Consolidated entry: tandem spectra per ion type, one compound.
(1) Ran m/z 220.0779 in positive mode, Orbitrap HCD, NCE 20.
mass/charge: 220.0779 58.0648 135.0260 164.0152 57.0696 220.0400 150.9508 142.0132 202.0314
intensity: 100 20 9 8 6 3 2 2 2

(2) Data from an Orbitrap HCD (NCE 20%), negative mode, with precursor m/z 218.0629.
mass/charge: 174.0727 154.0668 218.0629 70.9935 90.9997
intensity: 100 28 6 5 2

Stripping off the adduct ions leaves 219.0706 from 220.0779 as [M+H]+, 219.0702 from 218.0629 as [M-H]-.
{"formula": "C9H11F2NO3", "fragments": "from the [M+H]+ precursor, 164.0152 C5H4F2NO3+, 57.0696 C4H9+", "smiles": "CC(C)(C)c1nc(C(F)F)c(C(=O)O)o1"}
